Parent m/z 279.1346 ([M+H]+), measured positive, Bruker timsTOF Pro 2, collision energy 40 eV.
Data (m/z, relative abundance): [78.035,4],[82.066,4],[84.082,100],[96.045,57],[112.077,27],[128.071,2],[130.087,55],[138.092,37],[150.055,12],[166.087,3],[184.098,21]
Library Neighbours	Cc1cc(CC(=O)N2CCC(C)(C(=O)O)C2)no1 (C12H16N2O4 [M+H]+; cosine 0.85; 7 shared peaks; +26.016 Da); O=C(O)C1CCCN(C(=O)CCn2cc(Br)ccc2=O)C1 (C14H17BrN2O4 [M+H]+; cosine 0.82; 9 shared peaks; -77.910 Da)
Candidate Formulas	C7H15F5N6 (-1.8 ppm), C14H18N2O4 (+2.4 ppm), C12H23O5P (-3.5 ppm), C8H19N6O3P (+6.1 ppm); 20 CHNOPSFCl formulas within 10 ppm
Formula	C14H18N2O4
Precursor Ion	C14H19N2O4+
Fragments	130.087 C6H12NO2+; 96.045 C5H6NO+; 84.082 C5H10N+
Groups	carboxylic acid, amide, pyridine, pyrrolidine
Name	3-methyl-1-[3-(2-oxo-1,2-dihydropyridin-1-yl)propanoyl]pyrrolidine-3-carboxylic acid
Smiles	CC1(C(=O)O)CCN(C(=O)CCn2ccccc2=O)C1
